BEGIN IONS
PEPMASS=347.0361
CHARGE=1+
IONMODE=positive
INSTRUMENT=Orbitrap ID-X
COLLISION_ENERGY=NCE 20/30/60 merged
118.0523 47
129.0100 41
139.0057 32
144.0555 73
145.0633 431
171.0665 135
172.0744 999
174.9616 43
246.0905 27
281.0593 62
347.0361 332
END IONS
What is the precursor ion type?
[M+H]+
Top-ranked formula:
C15H11ClN4O2S
In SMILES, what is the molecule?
O=S(=O)(Nc1ccc(-c2cncnc2)cn1)c1cccc(Cl)c1
